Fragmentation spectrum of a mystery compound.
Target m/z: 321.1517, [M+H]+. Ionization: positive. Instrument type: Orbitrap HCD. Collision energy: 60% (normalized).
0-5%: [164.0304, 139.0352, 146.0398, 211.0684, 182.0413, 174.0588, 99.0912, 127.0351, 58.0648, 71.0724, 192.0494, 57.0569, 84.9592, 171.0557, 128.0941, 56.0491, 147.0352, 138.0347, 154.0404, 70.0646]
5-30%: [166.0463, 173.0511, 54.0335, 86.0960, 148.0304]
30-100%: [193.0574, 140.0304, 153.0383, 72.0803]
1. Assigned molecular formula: C16H18F2N4O
2. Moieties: lactam; tertiary amine; benzene ring; piperazine; pyrazole; aryl fluoride
3. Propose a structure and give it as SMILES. n1c(CN2CC(=O)N(C)C(C)C2)ccn1-c1c(F)cccc1F
